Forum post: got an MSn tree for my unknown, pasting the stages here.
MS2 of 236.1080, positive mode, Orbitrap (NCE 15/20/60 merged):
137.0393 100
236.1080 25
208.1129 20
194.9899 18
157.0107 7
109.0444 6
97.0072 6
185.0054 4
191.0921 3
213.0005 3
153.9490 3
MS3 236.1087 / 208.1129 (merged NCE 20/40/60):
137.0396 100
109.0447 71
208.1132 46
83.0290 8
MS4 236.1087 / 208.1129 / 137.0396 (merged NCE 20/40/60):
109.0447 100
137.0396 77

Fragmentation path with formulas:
C13H15FNO2+, minus CO gives C12H15FNO+, minus C4H9N gives C8H6FO+
1. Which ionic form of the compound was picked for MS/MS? [M+H-H2O]+
2. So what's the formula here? C13H16FNO3
3. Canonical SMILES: Cc1cc(F)ccc1C(=O)NCC(C)(C)C(=O)O
